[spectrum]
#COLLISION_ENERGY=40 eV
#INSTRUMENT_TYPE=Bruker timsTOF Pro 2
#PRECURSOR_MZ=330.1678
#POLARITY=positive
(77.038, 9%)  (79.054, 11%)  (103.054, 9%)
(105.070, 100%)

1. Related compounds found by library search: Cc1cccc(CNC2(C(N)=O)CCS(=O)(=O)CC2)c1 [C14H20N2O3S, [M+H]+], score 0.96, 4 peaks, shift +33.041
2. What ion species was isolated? [M+H]+
3. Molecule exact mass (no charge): 329.1603
4. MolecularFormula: C17H22F3NO2
5. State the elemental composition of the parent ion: C17H23F3NO2+
6. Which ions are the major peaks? 105.070 C8H9+, 103.054 C8H7+, 79.054 C6H7+, 77.038 C6H5+
7. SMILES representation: O=C(COCCc1ccccc1)NC1CCC(C(F)(F)F)CC1
